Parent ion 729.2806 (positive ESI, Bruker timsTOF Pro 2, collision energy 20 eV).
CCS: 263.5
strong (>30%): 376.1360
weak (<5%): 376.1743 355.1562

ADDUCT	[2M+Na]+
FORMULA	C16H18F3N5O
FRAGMENTS	376.1360 C16H18F3N5NaO+
RDBE	9
